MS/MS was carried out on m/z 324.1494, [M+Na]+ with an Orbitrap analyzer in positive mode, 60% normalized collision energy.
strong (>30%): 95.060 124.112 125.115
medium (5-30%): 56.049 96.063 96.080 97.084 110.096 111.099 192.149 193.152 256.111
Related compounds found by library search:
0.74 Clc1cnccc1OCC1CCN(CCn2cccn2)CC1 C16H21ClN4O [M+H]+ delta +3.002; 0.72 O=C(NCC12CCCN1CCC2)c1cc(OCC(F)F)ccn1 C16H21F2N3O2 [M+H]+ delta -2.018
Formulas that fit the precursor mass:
C19H24ClN (+1.5 ppm), C15H25FNO2P (-1.7 ppm), C7H21F2N9S (-2.3 ppm), C17H23N3S (-3.6 ppm), C11H22F3N3O3 (-3.8 ppm); 10 CHNOPSFCl formulas within 5 ppm
Molecular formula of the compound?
C17H23N3S
Assign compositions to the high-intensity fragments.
96.080 C6H10N+; 95.060 C5H7N2+; 56.049 C3H6N+
RDB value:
8
Annotation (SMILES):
c1(CN2CCN(Cc3sc(C)nc3C)CC2)ccccc1
